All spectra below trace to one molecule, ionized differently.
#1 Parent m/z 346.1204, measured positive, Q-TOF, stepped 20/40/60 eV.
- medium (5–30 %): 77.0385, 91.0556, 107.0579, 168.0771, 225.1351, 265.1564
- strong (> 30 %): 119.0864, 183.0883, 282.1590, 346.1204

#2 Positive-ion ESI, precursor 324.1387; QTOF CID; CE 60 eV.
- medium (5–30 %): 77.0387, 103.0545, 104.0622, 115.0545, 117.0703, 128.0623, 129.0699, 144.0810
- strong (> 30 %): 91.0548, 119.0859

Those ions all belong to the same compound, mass 323.1312 from 346.1204 as [M+Na]+, 323.1314 from 324.1387 as [M+H]+.
FORMULA: C15H21N3O3S
FRAGMENTS: from the [M+H]+ precursor, 119.0859 C9H11+, 117.0703 C9H9+, 104.0622 C8H8+, 103.0545 C8H7+, 91.0548 C7H7+
SMILES: CCCn1c(CO)nnc1S(=O)(=O)Cc1c(C)cccc1C
